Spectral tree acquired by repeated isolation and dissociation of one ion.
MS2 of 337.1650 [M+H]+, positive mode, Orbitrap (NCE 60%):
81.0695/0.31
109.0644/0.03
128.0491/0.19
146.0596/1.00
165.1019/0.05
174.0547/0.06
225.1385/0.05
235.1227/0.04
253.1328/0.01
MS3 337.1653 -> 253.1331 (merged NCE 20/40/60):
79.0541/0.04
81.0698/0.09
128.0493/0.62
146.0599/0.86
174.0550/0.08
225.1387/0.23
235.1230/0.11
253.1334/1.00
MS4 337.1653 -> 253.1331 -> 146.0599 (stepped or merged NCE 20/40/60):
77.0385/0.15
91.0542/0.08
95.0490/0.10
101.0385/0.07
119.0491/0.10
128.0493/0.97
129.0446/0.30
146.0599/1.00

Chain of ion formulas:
C19H21N4O2+ -(C3H4N2O)-> C16H17N2O+ -(C7H9N)-> C9H8NO+
Neutral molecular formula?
C19H20N4O2
What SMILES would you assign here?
Cc1noc(C2(NC(=O)c3ccc4ccccc4n3)CCCCC2)n1
